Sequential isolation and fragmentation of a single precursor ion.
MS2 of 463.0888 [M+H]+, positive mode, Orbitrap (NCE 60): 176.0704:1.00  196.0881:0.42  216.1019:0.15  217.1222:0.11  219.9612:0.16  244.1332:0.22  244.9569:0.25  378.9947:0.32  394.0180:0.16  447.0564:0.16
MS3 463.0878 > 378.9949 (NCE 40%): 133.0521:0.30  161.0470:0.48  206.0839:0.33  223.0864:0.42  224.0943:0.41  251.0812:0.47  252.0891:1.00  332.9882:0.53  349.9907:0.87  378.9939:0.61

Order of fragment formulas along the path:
C21H24IN2O2+ -(C6H12)-> C15H12IN2O2+
Which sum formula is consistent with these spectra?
C21H23IN2O2
Give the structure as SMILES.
COc1cc2c(cc1OC)C(Nc1ccc(I)cc1)=NC1(CCCC1)C2
